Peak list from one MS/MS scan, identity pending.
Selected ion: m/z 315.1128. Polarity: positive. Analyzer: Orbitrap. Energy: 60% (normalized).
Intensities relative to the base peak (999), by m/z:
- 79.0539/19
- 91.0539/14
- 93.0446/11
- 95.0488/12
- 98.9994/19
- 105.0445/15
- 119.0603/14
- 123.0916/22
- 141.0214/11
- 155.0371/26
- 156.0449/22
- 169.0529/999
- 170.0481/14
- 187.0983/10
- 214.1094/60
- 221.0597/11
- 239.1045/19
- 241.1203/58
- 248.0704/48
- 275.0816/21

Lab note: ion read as [M+H]+, so M = 315.1128 - 1.0073 = 314.1055 Da.
The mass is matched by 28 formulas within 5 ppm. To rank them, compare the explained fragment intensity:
C15H15ClN6 +2.7 ppm, 99%
C11H16FN6O2P -0.4 ppm, 97%
C13H11FN8O +4.9 ppm, 96%
Parsimony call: C15H15ClN6 (+2.7 ppm, RDBE 11) beats C11H16FN6O2P, which covers the fragments equally but needs more heteroatom kinds.
Product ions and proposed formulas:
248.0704 C11H11ClN5+, loss of C4H5N
241.1203 C12H13N6+, loss of C3H3Cl
214.1094 C11H12N5+, loss of C4H4ClN
Fragment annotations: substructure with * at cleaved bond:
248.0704 *c1c(C#N)cnn1-c1nn2c(c1Cl)CCCC2
241.1203 *c1c(-n2ncc(C#N)c2N(*)C)nn2c1CCCC2
214.1094 *c1c(-n2ncc(C#N)c2*)nn2c1CCCC2
Conclusion: Pyraclonil, C15H15ClN6, C1CCc2c(Cl)c(-n3ncc(C#N)c3N(C)CC#C)nn2C1.
